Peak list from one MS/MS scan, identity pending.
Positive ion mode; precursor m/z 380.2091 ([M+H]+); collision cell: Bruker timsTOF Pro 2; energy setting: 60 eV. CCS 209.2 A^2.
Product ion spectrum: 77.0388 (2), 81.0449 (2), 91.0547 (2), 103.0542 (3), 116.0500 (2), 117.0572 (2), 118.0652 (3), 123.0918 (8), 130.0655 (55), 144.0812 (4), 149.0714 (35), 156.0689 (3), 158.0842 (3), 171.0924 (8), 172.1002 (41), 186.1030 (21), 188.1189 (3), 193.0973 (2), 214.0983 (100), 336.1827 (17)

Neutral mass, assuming [M+H]+: 380.2091 - 1.0073 = 379.2018 Da.
Mass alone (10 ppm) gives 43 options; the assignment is C21H25N5O2, error +2.6 ppm, RDBE 12.
Assigned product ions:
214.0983 C12H12N3O+, loss of C9H14N2O
186.1030 C11H12N3+, loss of C10H14N2O2
172.1002 C11H12N2+, loss of C10H14N3O2
149.0714 C8H9N2O+, loss of C13H17N3O
130.0655 C9H8N+, loss of C12H18N4O2
Pretty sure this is Cc1nccn1-c1ccc(CNC(=O)c2nn(C)c3c2CC(C)OC3C)cc1 - formula checks out as C21H25N5O2.
